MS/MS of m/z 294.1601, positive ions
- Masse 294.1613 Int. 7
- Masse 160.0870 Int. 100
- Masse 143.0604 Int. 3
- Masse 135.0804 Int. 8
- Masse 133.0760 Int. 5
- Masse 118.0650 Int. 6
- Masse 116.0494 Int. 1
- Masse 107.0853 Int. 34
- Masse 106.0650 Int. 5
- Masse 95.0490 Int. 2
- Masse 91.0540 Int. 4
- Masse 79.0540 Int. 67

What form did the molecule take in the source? [M+H]+
Neutral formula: C18H19N3O
Precursor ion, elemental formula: C18H20N3O+
Translate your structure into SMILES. O=C(Nc1[nH]ncc1-c1ccccc1)C1CC2C=CC1CC2
MS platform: Orbitrap ID-X
CE: merged NCE 15/20/60
